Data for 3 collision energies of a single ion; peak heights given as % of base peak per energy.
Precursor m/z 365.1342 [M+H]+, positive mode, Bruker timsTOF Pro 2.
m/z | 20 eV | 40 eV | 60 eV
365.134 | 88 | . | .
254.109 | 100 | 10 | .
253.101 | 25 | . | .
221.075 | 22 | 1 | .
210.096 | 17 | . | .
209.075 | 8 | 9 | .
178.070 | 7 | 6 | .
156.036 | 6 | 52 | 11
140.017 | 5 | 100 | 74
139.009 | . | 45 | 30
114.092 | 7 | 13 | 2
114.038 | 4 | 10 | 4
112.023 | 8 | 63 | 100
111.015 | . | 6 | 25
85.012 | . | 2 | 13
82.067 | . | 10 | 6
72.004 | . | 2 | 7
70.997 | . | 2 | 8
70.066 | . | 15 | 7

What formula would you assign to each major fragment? 114.092 C6H12NO+, 70.066 C4H8N+. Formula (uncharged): C18H21FN2O3S. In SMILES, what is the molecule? COCC(NC(=O)c1sc(COc2ccc(F)cc2)nc1C)C1CC1.
